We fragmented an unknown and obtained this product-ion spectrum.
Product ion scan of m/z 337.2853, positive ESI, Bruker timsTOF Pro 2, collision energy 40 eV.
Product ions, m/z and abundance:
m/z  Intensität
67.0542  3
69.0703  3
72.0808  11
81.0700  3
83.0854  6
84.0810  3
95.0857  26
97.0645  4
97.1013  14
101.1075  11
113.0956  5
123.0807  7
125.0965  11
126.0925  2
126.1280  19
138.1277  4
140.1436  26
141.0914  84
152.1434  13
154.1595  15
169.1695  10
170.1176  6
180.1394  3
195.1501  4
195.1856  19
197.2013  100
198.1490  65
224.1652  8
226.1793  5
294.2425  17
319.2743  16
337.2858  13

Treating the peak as [M+H]+ leaves a neutral of 337.2853 - 1.0073 = 336.2780 Da.
How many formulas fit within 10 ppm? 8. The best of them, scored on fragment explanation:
C13H36N8S -1.0 ppm, 78%
C20H36N2O2 +1.0 ppm, 100%
C13H33FN8O +5.6 ppm, 63%
C18H35F3N2 +8.3 ppm, 46%
C16H32N8 +9.0 ppm, 60%
The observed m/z 319.2743 matches C20H35N2O+, which is contained in C20H36N2O2 and absent from C13H36N8S.
The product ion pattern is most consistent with C20H36N2O2 (mass error +1.0 ppm, RDBE 4).
Product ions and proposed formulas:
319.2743 C20H35N2O+, loss of water (H2O)
294.2425 C18H32NO2+, loss of C2H5N
198.1490 C11H20NO2+, loss of C9H17N
197.2013 C12H25N2+, loss of C8H12O2
195.1856 C12H23N2+, loss of C8H14O2
141.0914 C8H13O2+, loss of C12H24N2
140.1436 C9H18N+, loss of C11H19NO2
126.1280 C8H16N+, loss of C12H21NO2
95.0857 C7H11+, loss of C13H26N2O2
Substructure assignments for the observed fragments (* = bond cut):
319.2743 *CCC(CC(*)CC)C(=O)N1CCCN(CC2CCCCC2)CC1
197.2013 *N1CCCN(CC2CCCCC2)CC1
195.1856 *N1CCCN(CC2CCCCC2)CC1
141.0914 *C(=O)C1CCOC(CC)C1
Verdict: C1(CC)CC(C(=O)N2CCCN(CC3CCCCC3)CC2)CCO1 (formula C20H36N2O2).
